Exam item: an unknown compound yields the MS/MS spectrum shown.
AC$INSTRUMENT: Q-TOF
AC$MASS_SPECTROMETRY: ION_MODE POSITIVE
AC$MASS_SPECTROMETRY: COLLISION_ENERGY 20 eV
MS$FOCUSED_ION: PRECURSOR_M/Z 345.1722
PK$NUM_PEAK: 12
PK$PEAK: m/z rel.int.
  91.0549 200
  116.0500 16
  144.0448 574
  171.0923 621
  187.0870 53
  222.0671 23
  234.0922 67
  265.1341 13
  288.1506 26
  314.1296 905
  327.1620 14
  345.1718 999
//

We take [M+H]+, so the intact neutral weighs 345.1722 - 1.0073 = 344.1649 Da.
Note: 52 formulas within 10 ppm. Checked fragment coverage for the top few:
C9H23F2N8O2P -0.1 ppm, 62%
C19H25N2O2P -1.3 ppm, 59%
C13H22ClFN8 +2.7 ppm, 66%
C21H20N4O +3.5 ppm, 92%
C11H18F2N10O +4.7 ppm, 91%
Top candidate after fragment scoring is C21H20N4O at +3.5 ppm with RDBE 14.
Candidate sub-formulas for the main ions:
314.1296 C20H16N3O+, loss of methylamine (CH5N)
187.0870 C11H11N2O+, loss of C10H10N2
171.0923 C11H11N2+, loss of C10H10N2O
144.0448 C9H6NO+, loss of C12H15N3
91.0549 C7H7+, loss of C14H14N4O; benzyl/tropylium
Structure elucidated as n1(Cc2ccccc2)ccnc1CN(C)C(=O)c1cc2ccccn2c1; its formula is C21H20N4O.
Isomers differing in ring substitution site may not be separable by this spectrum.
